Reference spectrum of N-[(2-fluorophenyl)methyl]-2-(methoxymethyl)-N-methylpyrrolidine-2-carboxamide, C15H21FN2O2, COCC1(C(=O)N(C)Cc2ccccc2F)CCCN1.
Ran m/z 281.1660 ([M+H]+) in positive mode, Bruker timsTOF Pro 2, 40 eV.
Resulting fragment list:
INTENSE [>30%]: 82.065, 114.092
MODERATE [5-30%]: 85.065, 109.045
FAINT [<5%]: 86.060
